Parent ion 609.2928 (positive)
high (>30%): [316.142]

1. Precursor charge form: [2M+Na]+
2. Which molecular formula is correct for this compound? C18H19N3O
3. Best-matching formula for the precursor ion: C36H38N6NaO2+
4. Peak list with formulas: 316.142 C18H19N3NaO+
5. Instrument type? Bruker timsTOF Pro 2
6. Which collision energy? stepped 20/40/60 eV
7. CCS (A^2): 240.3
